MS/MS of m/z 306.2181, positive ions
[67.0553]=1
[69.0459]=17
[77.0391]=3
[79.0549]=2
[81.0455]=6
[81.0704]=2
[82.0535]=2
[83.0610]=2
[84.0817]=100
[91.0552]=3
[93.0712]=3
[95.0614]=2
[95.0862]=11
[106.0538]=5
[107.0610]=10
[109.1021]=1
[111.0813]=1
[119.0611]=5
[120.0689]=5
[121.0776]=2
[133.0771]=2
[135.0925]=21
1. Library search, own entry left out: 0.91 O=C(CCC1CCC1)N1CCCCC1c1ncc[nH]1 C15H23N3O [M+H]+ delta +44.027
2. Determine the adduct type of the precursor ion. [M+H]+
3. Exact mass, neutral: 305.2103
4. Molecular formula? C17H27N3O2
5. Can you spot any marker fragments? 84.0817 = tetrahydropyridinium (piperidine type)
6. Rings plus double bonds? 6
7. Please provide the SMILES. c1c[nH]c(C2CCCCN2C(=O)CC2CCOC(CC)C2)n1
8. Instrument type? Bruker timsTOF Pro 2
9. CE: 60 eV
10. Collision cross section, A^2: 177.8
